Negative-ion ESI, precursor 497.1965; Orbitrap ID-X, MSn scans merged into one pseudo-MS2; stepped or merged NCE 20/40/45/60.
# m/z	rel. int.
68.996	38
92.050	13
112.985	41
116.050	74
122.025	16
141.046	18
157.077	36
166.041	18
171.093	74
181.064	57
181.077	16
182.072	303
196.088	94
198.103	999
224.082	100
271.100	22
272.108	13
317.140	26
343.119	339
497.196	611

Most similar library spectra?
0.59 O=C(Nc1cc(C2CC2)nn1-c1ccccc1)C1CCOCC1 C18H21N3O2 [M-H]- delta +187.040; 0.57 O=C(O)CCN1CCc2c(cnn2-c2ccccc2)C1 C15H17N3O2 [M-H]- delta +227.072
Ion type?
[M-H]-
Monoisotopic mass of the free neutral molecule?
498.2056
Possible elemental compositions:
C21H36F2N2O5S2 (+0.8 ppm), C20H23F5N10 (+2.1 ppm), C18H34F4N2O7S (+3.0 ppm), C32H26N4O2 (-3.6 ppm); 163 CHNOPSFCl formulas within 5 ppm
Which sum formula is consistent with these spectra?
C32H26N4O2
Compound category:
Benzenoids > Benzene and substituted derivatives > Anilides
Name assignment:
Conivaptan
Molecular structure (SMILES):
Cc1nc2c([nH]1)CCN(C(=O)c1ccc(NC(=O)c3ccccc3-c3ccccc3)cc1)c1ccccc1-2
